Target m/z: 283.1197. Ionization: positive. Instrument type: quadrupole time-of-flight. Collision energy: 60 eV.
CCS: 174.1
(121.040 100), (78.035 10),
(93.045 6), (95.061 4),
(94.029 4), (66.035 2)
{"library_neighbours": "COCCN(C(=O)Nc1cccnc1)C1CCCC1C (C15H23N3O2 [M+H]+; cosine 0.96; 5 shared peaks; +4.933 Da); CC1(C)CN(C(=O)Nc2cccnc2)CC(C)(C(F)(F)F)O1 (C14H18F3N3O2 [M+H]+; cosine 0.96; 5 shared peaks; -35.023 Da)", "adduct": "[M+H]+", "formula": "C15H14N4O2", "rdbe": "11", "smiles": "O=C(Nc1cccnc1)C1(C(=O)Nc2cccnc2)CC1", "name": "N'1,N1-bis(pyridin-3-yl)cyclopropane-1,1-dicarboxamide"}
